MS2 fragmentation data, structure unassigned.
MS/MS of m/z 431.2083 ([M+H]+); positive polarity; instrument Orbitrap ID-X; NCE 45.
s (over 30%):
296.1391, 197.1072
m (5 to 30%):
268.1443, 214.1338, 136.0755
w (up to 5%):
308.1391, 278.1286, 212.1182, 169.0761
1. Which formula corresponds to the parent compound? C25H26N4O3
2. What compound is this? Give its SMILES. COc1cccc(N2CC(C(=O)N3CCC(c4ccc5cccnc5n4)CC3)CC2=O)c1
